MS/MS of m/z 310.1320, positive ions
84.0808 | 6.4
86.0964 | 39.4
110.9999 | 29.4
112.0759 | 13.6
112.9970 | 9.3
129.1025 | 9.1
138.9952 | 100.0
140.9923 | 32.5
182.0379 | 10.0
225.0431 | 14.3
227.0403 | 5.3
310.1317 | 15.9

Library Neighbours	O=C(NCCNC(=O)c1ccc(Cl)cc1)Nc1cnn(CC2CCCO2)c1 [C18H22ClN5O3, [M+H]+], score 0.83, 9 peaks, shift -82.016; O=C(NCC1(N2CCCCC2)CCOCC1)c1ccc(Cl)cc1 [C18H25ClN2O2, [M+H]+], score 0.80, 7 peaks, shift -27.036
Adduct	[M+H]+
Formula	C15H20ClN3O2
Smiles	C=C(C)CN(C)C(=O)NCCNC(=O)c1ccc(Cl)cc1
Instrument	Bruker timsTOF Pro 2
Collision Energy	20/40/60 eV combined
Ccs	176.6
